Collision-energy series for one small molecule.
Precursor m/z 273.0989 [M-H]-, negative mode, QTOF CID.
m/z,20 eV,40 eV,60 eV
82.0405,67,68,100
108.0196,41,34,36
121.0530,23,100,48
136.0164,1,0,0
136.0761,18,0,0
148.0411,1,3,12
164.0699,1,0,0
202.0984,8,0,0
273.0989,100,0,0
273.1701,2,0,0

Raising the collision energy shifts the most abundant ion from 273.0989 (C13H13N4O3-) to 82.0405 (C3H4N3-).
Q: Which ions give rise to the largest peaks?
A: 148.0411 C8H6NO2-, 136.0761 C8H10NO-, 108.0196 C4H2N3O-, 82.0405 C3H4N3-
Q: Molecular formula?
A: C13H14N4O3
Q: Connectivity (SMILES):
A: O(C)c1ccc(C)cc1NC(=O)C(=O)Nc1cc[nH]n1
Q: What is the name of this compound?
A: N'-(2-methoxy-5-methylphenyl)-N-(1H-pyrazol-3-yl)ethanediamide
